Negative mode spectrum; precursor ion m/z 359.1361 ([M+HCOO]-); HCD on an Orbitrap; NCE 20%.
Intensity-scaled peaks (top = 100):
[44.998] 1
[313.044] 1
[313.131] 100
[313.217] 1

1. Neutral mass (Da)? 314.1379
2. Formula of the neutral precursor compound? C16H18N4O3
3. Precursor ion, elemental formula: C17H19N4O5-
4. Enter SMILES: O=C(CNC(=O)c1ccccc1)Nc1cnn(C2CCOC2)c1
